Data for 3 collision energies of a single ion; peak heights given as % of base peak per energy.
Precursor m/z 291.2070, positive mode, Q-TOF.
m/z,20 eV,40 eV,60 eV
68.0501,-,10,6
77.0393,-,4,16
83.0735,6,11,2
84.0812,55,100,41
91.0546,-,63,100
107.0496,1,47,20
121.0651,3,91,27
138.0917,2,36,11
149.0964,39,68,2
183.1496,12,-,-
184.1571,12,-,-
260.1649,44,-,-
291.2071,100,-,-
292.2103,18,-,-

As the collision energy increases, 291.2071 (C17H27N2O2+) gives way to 91.0546 (C7H7+) as the dominant ion.
ADDUCT	[M+H]+
FRAGMENTS	260.1649 C16H22NO2+, 184.1571 C10H20N2O+, 183.1496 C10H19N2O+, 149.0964 C10H13O+, 138.0917 C8H12NO+, 121.0651 C8H9O+, 107.0496 C7H7O+, 91.0546 C7H7+
FORMULA	C17H26N2O2
SMILES	CCC(Oc1ccccc1C)C(=O)N1CCCC(NC)C1
